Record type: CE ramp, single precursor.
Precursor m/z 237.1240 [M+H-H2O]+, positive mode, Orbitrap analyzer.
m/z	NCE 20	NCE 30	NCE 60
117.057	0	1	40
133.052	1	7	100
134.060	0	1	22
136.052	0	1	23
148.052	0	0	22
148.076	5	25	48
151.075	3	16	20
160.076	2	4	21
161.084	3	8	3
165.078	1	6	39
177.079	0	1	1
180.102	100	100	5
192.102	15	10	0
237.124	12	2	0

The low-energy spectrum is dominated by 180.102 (C10H14NO2+), the high-energy spectrum by 133.052 (C8H7NO+).
Peak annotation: 192.102 C11H14NO2+, 180.102 C10H14NO2+, 165.078 C9H11NO2+, 160.076 C10H10NO+, 151.075 C9H11O2+, 148.076 C9H10NO+, 148.052 C9H8O2+, 136.052 C8H8O2+. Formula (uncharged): C12H18N2O4. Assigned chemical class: Benzenoids > Benzene and substituted derivatives > Methoxybenzenes. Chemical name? midodrine. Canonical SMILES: c1cc(OC)cc(C(O)CNC(=O)CN)c1OC.
